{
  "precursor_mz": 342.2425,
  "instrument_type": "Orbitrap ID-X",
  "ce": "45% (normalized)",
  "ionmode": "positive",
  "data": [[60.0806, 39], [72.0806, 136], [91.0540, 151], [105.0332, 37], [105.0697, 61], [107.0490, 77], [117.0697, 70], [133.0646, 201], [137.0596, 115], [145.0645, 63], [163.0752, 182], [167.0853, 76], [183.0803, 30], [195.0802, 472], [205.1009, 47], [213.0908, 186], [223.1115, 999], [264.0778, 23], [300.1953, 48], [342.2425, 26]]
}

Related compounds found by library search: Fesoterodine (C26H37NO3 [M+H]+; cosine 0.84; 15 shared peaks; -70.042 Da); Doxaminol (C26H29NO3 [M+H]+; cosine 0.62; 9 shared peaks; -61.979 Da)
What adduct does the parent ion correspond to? [M+H]+
Formula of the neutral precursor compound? C22H31NO2
Which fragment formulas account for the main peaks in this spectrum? 223.1115 C16H15O+, 195.0802 C14H11O+, 133.0646 C9H9O+
Q: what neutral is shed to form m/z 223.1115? C6H17NO
Please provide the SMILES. CC(C)N(CCC(c1ccccc1)c1cc(CO)ccc1O)C(C)C
Annotated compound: Desfesoterodine
